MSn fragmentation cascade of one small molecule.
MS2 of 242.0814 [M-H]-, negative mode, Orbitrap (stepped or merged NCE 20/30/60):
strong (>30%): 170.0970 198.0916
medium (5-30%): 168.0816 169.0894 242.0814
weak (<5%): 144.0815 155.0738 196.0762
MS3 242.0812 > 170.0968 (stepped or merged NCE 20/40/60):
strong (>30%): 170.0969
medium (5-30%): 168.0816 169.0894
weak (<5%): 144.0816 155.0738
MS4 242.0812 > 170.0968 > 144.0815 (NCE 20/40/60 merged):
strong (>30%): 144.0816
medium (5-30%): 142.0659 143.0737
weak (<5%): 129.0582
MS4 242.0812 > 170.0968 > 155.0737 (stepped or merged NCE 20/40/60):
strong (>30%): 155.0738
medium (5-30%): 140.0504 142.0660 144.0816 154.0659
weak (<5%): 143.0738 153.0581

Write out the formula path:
C14H12NO3- -(C2O3)-> C12H12N- -(C2H2)-> C10H10N-
C14H12NO3- -(C2O3)-> C12H12N- -(CH3)-> C11H9N-
Give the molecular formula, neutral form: C14H13NO3. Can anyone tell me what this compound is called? 1-(3,4-dimethylphenyl)-6-oxo-1,6-dihydropyridine-3-carboxylic acid. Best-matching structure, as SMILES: Cc1ccc(-n2cc(C(=O)O)ccc2=O)cc1C.
